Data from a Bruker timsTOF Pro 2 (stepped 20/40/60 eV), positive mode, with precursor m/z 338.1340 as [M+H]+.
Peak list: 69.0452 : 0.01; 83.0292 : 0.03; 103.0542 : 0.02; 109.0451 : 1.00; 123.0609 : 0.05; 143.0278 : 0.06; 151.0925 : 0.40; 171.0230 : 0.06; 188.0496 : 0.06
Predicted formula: C16H20FN3O2S. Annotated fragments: 151.0925 C10H12F+; 143.0278 C5H7N2OS+; 109.0451 C7H6F+. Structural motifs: amide, thioether, benzene ring, aryl fluoride. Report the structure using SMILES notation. Cc1noc(CSCC(=O)NC(c2ccc(F)cc2)C(C)C)n1. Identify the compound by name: N-[1-(4-fluorophenyl)-2-methylpropyl]-2-{[(3-methyl-1,2,4-oxadiazol-5-yl)methyl]sulfanyl}acetamide.
